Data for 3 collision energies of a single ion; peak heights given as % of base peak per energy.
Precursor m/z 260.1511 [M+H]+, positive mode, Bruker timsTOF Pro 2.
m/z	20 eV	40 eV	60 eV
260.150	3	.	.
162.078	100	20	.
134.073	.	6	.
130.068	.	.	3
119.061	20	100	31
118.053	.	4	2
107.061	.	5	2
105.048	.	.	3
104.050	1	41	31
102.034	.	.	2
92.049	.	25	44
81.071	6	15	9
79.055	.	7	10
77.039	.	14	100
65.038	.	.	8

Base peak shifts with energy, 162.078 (C7H8N5+) first, then 77.039 (C6H5+) at the top of the ramp.
fragments: 162.078 C7H8N5+, 81.071 C6H9+, 77.039 C6H5+
formula: C13H17N5O
smiles: OC1CCC(Nc2nnnn2-c2ccccc2)CC1
